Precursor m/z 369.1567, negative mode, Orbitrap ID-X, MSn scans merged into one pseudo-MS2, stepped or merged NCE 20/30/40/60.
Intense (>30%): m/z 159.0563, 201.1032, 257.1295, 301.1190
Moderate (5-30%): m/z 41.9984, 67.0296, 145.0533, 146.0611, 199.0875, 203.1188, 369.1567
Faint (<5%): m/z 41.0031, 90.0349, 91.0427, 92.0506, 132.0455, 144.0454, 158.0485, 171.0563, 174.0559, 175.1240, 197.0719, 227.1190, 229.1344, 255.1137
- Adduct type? [M-H]-
- Best-fit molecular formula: C19H22N4O4
- Structure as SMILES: O=C(CCn1ccnc1)Nc1cccc(C(=O)N2CCCCC2C(=O)O)c1
